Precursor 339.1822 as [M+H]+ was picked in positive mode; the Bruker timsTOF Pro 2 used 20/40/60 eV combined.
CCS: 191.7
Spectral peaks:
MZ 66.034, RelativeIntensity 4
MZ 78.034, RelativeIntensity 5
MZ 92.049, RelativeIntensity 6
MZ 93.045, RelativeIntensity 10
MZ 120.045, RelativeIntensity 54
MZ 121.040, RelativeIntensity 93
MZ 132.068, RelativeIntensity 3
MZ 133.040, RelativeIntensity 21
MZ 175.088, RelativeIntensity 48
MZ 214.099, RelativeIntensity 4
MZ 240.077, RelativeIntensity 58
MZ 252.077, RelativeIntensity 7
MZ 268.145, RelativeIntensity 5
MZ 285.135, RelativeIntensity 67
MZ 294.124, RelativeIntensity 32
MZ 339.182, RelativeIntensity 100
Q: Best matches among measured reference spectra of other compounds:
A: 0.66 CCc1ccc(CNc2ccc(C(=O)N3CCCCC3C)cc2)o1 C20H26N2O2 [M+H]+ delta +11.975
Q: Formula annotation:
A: C19H22N4O2
Q: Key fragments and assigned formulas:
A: 285.135 C15H17N4O2+; 240.077 C13H10N3O2+; 175.088 C10H11N2O+; 121.040 C6H5N2O+; 120.045 C7H6NO+
Q: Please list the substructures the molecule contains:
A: amide; benzene ring; pyridine
Q: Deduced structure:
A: CCNC(=O)c1ccc(NC(=O)c2ccc(NCC3CC3)nc2)cc1
